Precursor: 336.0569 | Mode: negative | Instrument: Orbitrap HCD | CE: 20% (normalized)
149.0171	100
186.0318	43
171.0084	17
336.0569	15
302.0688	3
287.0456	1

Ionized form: [M-H]-
Elemental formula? C15H16ClN3O2S
Major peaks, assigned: 186.0318 C8H9ClNO2-
Substructure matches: methoxy; aniline nitrogen; benzene ring; pyridine; aryl chloride
Suggested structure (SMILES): COc1cc(NC(=S)NCc2cccnc2)c(OC)cc1Cl
